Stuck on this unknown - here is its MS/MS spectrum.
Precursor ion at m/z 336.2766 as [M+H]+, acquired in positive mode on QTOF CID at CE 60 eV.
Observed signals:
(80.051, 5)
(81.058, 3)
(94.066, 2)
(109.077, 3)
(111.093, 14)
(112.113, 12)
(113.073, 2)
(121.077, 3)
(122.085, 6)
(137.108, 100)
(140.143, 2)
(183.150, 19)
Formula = C18H33N5O
Smiles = C1CN(CCCNC(=O)NC(C)c2c(C)nn(C)c2C)CCC1C
